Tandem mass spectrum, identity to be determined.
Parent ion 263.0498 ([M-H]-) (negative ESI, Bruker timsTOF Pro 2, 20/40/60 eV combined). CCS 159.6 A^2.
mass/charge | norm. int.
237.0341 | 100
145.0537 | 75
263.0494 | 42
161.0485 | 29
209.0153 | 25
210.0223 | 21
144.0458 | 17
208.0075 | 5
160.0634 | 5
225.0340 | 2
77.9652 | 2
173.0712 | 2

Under [M-H]-, neutral M equals 263.0498 + 1.0073 = 264.0571 Da.
Q: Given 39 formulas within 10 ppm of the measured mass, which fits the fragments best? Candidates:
C12H12N2O3S +0.8 ppm, 100%
C7H13ClN6OS +4.0 ppm, 97%
C9H10F2N2O5 +4.9 ppm, 93%
C7H12F4N2O2S +5.7 ppm, 100%
Tie-break: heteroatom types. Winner C12H12N2O3S (+0.8 ppm, RDBE 8); runner-up C7H12F4N2O2S needs more element kinds.
Reading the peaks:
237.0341 C10H9N2O3S-, loss of acetylene (C2H2)
210.0223 C9H8NO3S-, loss of C3H3N
209.0153 C9H7NO3S-, loss of C3H4N
208.0075 C9H6NO3S-, loss of C3H5N
145.0537 C9H7NO-, loss of C3H4NO2S
144.0458 C9H6NO-, loss of C3H5NO2S
Explained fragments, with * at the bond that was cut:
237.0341 *CNS(=O)(=O)c1ccc2c(c1)CCC(=O)N2
210.0223 *S(=O)(=O)c1ccc2c(c1)CCC(=O)N2
209.0153 *S(=O)(=O)c1ccc2c(c1)CCC(=O)N2
208.0075 *S(=O)(=O)c1ccc2c(c1)CCC(=O)N2
Our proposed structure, C#CCNS(=O)(=O)c1ccc2c(c1)CCC(=O)N2, matches the formula C12H12N2O3S.
